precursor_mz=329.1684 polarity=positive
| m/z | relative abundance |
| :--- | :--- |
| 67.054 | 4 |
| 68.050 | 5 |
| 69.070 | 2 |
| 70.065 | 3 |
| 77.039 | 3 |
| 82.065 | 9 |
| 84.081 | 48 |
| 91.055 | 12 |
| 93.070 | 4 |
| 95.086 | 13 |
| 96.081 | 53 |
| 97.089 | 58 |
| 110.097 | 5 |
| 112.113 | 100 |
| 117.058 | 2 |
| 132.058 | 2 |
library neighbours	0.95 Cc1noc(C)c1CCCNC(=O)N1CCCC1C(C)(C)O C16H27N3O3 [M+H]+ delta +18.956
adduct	[M+H]+
formula	C16H22F2N2O3
fragments	112.113 C7H14N+, 97.089 C6H11N+, 96.081 C6H10N+
smiles	CC(C)(O)C1CCCN1C(=O)NCCOc1ccc(F)cc1F
name	N-[2-(2,4-difluorophenoxy)ethyl]-2-(2-hydroxypropan-2-yl)pyrrolidine-1-carboxamide
instrument	Bruker timsTOF Pro 2
collision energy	60 eV
ccs	175.7
